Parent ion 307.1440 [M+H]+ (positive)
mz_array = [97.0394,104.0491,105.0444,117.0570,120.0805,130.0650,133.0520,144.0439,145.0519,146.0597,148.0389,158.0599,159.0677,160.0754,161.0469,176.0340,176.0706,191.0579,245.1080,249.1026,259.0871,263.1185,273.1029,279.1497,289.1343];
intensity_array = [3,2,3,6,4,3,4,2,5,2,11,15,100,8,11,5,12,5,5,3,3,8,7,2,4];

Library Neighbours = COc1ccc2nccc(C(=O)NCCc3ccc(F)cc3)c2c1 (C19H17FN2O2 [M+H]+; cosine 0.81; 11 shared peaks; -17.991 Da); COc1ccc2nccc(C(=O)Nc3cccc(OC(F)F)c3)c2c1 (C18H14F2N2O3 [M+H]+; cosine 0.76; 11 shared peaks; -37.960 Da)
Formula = C19H18N2O2
Groups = amide, methoxy, benzene ring, pyridine
Name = N-(2-ethylphenyl)-6-methoxyquinoline-4-carboxamide
Smiles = c1cc(C(=O)Nc2ccccc2CC)c2cc(OC)ccc2n1
Instrument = Orbitrap ID-X
Collision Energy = 60% (normalized)
